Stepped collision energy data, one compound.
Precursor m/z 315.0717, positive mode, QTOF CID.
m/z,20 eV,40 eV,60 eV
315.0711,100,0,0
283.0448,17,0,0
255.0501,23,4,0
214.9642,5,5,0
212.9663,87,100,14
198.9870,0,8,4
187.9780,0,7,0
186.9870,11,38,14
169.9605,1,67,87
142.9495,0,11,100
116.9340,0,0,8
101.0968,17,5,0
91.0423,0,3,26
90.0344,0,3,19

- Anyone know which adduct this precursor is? [M+H]+
- Fragment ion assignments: 283.0448 C12H16BrN2O+; 255.0501 C11H16BrN2+; 212.9663 C7H6BrN2O+; 186.9870 C6H8BrN2+; 169.9605 C6H5BrN+; 101.0968 C6H13O+; 91.0423 C6H5N+; 90.0344 C6H4N+
- Which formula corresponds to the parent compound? C13H19BrN2O2
- Elucidated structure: CCC(C)C(OC)C(=O)Nc1ccc(Br)c(C)n1
- What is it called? N-(5-bromo-6-methylpyridin-2-yl)-2-methoxy-3-methylpentanamide
